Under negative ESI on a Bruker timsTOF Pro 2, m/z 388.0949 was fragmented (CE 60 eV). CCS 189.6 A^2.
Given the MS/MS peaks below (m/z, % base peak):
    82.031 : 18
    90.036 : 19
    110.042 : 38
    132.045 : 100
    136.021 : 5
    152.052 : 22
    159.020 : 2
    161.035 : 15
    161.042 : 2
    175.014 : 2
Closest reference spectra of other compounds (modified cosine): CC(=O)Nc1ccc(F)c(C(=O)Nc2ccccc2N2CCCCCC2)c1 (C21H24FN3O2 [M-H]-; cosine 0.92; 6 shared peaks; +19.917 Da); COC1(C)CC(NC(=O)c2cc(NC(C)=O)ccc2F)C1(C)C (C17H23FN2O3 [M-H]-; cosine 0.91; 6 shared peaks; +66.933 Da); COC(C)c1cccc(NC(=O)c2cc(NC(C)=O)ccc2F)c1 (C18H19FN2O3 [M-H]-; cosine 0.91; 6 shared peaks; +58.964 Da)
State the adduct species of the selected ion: [M+HCOO]-
Calculate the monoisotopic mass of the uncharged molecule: 343.0968
Candidate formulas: C17H14FN3O4 (-0.4 ppm), C7H18ClF4N7S (-0.6 ppm), C8H13F4N9S (+4.7 ppm), C11H23Cl2N5OS (-9.7 ppm); 84 CHNOPSFCl formulas within 10 ppm
Formula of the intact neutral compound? C17H14FN3O4
Which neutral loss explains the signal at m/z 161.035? C10H10FNO4
Proposed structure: c1(NC(=O)c2cc(NC(C)=O)ccc2F)ccc2c(c1)oc(=O)n2C
